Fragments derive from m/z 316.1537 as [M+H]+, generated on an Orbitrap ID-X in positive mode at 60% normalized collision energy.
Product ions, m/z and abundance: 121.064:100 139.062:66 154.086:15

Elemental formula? C18H21NO4. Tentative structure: COc1ccc(OC)cc1NC(=O)CCc1ccc(OC)cc1.
